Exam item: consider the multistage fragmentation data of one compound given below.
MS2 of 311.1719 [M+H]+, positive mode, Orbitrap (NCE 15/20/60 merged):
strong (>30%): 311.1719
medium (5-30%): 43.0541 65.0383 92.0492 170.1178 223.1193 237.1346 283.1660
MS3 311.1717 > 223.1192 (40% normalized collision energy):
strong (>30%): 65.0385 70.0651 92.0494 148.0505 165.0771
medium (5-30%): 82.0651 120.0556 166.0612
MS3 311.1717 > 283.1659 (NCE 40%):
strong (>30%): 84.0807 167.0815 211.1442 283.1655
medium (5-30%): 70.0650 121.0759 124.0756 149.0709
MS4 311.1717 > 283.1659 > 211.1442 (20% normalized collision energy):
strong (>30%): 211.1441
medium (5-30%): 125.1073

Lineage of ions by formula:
C14H23N4O4+ -(C4H8O2)-> C10H15N4O2+
C14H23N4O4+ -(N2)-> C14H23N2O4+
{"formula": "C14H22N4O4", "smiles": "CCCOCC(=O)N1CCCC1c1n[nH]nc1C(=O)OCC"}
